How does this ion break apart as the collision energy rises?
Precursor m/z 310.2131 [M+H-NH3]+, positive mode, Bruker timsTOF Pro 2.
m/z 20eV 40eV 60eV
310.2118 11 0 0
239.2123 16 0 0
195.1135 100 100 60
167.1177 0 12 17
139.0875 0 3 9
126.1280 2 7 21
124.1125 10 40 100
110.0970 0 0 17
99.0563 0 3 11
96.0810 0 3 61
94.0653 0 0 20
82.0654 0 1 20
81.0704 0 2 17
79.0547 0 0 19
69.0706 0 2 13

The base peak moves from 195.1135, C10H15N2O2+, at the lowest energy to 124.1125, C8H14N+, at the highest.
1. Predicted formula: C16H30N4O3
2. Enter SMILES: CC1CN(CC2CCN(C(C)C(=O)NC(N)=O)CC2)CC(C)O1
